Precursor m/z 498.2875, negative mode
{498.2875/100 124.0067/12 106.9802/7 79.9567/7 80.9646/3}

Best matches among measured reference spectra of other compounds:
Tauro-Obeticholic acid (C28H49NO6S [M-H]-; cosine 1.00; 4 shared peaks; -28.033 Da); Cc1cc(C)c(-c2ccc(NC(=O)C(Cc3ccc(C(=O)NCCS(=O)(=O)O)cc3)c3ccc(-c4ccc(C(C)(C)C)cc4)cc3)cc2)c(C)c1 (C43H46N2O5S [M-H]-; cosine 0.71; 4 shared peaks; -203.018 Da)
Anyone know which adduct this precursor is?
[M-H]-
Q: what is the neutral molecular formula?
C26H45NO6S
Title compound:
Taurodeoxycholic acid
Propose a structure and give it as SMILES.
CC(CCC(=O)NCCS(=O)(=O)O)C1CCC2C3CCC4CC(O)CCC4(C)C3CC(O)C12C
Found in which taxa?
Homo sapiens
MS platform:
Orbitrap ID-X
CE:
NCE 60
